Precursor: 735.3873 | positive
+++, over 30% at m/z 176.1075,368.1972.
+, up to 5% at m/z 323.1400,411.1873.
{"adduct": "[2M+H]+", "formula": "C21H25N3O3", "fragments": "368.1972 C21H26N3O3+; 323.1400 C19H19N2O3+; 176.1075 C11H14NO+", "name": "3-[2-(2-ethyl-3,4-dihydro-2H-1,4-benzoxazin-4-yl)acetamido]-N,N-dimethylbenzamide", "smiles": "CCC1CN(CC(=O)Nc2cccc(C(=O)N(C)C)c2)c2ccccc2O1", "instrument": "Bruker timsTOF Pro 2", "collision_energy": "20/40/60 eV combined", "ccs": "267.6"}
